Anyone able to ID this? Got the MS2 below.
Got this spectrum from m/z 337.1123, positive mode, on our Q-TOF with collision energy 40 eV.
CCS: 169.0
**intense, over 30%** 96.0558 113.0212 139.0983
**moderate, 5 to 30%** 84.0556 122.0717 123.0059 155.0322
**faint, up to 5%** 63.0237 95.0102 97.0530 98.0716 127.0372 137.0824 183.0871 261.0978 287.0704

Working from [M+H]+: M = 337.1123 - 1.0073 = 336.1050 Da.
Mass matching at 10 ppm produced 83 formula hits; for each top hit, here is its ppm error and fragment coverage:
C12H15F3N4O4 +1.4 ppm, 100%
C10H12N10O4 +2.2 ppm, 100%
C9H17ClN8O4 -3.3 ppm, 100%
Fragments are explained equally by C12H15F3N4O4 and C10H12N10O4; identified formula C12H15F3N4O4 (+1.4 ppm, RDBE 6).
Taking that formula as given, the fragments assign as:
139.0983 C6H11N4+, loss of C6H5F3O4
123.0059 C4H2F3O+, loss of C8H14N4O3
113.0212 C3H4F3O+, loss of C9H12N4O3
96.0558 C4H6N3+, loss of C8H10F3NO4
84.0556 C3H6N3+, loss of C9H10F3NO4
Bond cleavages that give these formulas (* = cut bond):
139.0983 *C1Cn2c(C)nnc2CN1*
123.0059 *C(=O)CC(*)C(F)(F)F
113.0212 *C(OC)C(F)(F)F
84.0556 *c1nnc(C)n1*
We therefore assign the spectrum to COC(CC(=O)N1Cc2nnc(C)n2CC1C(=O)O)C(F)(F)F, a compound of formula C12H15F3N4O4.
